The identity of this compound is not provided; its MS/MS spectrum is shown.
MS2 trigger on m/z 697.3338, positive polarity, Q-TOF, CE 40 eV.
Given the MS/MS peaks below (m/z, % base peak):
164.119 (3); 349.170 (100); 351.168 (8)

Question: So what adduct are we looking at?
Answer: [2M+H]+
Question: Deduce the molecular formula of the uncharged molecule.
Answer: C17H24N4O2S
Question: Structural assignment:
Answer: Cc1ccc(S(=O)(=O)N(C)Cc2nnc3n2CC(C)(C)CC3)cc1
Question: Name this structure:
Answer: N-({6,6-dimethyl-5H,6H,7H,8H-[1,2,4]triazolo[4,3-a]pyridin-3-yl}methyl)-N,4-dimethylbenzene-1-sulfonamide
